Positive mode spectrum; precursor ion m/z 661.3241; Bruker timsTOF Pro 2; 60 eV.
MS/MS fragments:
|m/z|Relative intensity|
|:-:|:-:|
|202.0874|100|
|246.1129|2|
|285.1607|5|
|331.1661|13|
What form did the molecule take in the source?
[2M+H]+
MONOISOTOPIC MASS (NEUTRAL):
330.1580
Formula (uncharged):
C18H22N2O4
Assign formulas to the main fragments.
331.1661 C18H23N2O4+; 285.1607 C17H21N2O2+; 202.0874 C12H12NO2+
Tentative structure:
CC1(C(=O)O)CCN(C(=O)c2ccc(CN3CCCC3=O)cc2)C1
Chemical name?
3-methyl-1-{4-[(2-oxopyrrolidin-1-yl)methyl]benzoyl}pyrrolidine-3-carboxylic acid
